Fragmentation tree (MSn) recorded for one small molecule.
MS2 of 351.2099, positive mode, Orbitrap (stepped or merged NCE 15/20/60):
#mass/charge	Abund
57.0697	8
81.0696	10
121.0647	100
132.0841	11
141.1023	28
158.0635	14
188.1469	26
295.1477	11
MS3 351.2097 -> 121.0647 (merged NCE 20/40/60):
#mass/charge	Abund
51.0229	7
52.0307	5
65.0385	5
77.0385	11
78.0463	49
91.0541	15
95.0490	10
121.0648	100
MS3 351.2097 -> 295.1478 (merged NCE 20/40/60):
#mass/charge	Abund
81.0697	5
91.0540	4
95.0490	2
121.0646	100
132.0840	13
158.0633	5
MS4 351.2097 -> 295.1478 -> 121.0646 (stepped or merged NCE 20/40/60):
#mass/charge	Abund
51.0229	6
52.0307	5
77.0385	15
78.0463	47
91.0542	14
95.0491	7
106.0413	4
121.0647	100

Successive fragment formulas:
C19H31N2O2S+ -(C11H22N2OS)-> C8H9O+
C19H31N2O2S+ -(C4H8)-> C15H23N2O2S+ -(C7H14N2OS)-> C8H9O+
adduct: [M+H]+
formula: C19H30N2O2S
smiles: COc1ccc(CNC(=O)N2CCCCC2CSC(C)(C)C)cc1
